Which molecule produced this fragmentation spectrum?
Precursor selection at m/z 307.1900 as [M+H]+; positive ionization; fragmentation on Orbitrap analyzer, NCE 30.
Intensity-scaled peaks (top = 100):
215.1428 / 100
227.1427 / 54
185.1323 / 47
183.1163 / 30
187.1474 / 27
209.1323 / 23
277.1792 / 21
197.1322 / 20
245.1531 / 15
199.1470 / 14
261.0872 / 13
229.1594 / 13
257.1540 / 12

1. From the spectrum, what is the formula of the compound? C18H26O4
2. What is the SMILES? COC(=O)CCC1(C)C(C)=CC(=O)C23COCC2CCCC13
